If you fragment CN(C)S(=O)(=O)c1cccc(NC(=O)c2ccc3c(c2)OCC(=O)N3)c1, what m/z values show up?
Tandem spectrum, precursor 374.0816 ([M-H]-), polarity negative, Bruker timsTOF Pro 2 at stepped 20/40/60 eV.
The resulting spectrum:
90.035|0.10 (C6H4N-)
106.030|0.08 (C6H4NO-)
147.032|0.05
148.040|0.04 (C8H6NO2-)
209.072|0.07 (C13H9N2O-)
210.080|0.14
224.059|0.03
266.071|0.49 (C15H10N2O3-)
332.071|0.04 (C15H14N3O4S-)
374.083|1.00 (C17H16N3O5S-)
